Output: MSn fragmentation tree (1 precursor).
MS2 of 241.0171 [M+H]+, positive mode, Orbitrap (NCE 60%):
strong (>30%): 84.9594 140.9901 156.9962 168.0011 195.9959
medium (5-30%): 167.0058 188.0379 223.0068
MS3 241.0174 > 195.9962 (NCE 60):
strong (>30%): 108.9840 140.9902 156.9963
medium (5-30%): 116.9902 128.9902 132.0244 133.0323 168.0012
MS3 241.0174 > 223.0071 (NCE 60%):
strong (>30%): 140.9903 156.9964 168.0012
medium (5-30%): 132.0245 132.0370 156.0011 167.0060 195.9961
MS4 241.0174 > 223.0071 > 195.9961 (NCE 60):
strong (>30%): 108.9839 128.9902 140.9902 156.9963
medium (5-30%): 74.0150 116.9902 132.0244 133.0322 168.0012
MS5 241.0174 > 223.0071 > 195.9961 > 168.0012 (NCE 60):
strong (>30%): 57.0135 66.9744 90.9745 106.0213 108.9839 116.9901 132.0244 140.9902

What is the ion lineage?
C10H7ClFN2O2+ -(CH3NO)-> C9H4ClFNO+
C10H7ClFN2O2+ -(H2O)-> C10H5ClFN2O+ -(CHN)-> C9H4ClFNO+ -(CO)-> C8H4ClFN+
{"formula": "C10H6ClFN2O2", "smiles": "O=C(O)c1cn[nH]c1-c1ccc(F)c(Cl)c1"}
